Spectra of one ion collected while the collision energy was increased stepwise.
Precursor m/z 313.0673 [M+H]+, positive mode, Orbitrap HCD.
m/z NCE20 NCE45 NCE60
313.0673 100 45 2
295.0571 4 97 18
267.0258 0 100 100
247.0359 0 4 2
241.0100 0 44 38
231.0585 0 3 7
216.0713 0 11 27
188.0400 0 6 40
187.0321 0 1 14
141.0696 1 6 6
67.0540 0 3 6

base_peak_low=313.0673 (C13H17N2O3S2+); base_peak_high=267.0258 (C11H11N2O2S2+)
1. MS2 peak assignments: 295.0571 C13H15N2O2S2+, 267.0258 C11H11N2O2S2+, 241.0100 C9H9N2O2S2+, 216.0713 C12H12N2S+, 187.0321 C10H7N2S+
2. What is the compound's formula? C13H16N2O3S2
3. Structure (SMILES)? CS(=O)(=O)c1cccc2sc(N3CCCC(O)C3)nc12
4. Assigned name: 1-(4-methanesulfonyl-1,3-benzothiazol-2-yl)piperidin-3-ol
